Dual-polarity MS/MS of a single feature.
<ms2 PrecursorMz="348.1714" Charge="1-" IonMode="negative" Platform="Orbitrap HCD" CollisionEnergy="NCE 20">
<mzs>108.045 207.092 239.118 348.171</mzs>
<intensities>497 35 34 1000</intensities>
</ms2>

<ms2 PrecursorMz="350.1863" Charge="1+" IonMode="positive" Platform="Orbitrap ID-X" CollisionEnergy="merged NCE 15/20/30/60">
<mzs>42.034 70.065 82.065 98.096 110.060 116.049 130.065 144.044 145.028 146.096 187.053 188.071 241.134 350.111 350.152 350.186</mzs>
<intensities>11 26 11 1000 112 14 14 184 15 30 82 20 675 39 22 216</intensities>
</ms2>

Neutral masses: 349.1787 from 348.1714 as [M-H]-, 349.1790 from 350.1863 as [M+H]+.
formula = C21H23N3O2
fragments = from the [M-H]- precursor, 239.118 C15H15N2O-, 207.092 C14H11N2-, 108.045 C6H6NO-
smiles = Cc1cc(OCC2CCN(C(=O)c3cc4ccccc4[nH]3)CC2)ccn1
